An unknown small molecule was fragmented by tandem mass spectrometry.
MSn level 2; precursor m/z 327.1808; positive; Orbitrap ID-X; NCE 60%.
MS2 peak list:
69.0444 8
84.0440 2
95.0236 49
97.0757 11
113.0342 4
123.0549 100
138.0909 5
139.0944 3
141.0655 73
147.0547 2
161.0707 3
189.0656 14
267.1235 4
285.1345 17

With [M+H]+ as the ion type, we get M = 327.1808 - 1.0073 = 326.1735.
At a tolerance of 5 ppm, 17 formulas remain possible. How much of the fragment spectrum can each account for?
C13H23ClN8 +0.3 ppm, 43%
C18H22N4O2 -2.3 ppm, 99%
C11H19FN10O +2.4 ppm, 62%
C9H24FN8O2P -2.6 ppm, 47%
C10H24ClFN8O -3.2 ppm, 19%
Taking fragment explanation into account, C18H22N4O2 ranks highest (-2.3 ppm; RDBE 10).
Sub-formulas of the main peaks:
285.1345 C15H17N4O2+, loss of propene (C3H6)
267.1235 C15H15N4O+, loss of C3H8O
189.0656 C10H9N2O2+, loss of C8H14N2
123.0549 C6H7N2O+, loss of C12H16N2O
97.0757 C5H9N2+, loss of C13H14N2O2
95.0236 C4H3N2O+, loss of C14H20N2O
69.0444 C3H5N2+, loss of C15H18N2O2
Structural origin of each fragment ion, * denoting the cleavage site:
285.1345 *N1C(=O)CCc2cc(NC(=O)c3ccn(CC)n3)ccc21
267.1235 *c1cc(NC(=O)c2ccn(CC)n2)ccc1N(*)CCC
189.0656 *C(=O)Nc1ccc2c(c1)CCC(=O)N2*
123.0549 *C(=O)c1ccn(CC)n1
The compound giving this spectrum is 1-ETHYL-N-(2-OXO-1-PROPYL-1,2,3,4-TETRAHYDROQUINOLIN-6-YL)-1H-PYRAZOLE-3-CARBOXAMIDE, C18H22N4O2, SMILES CCCN1C(=O)CCc2cc(NC(=O)c3ccn(CC)n3)ccc21.
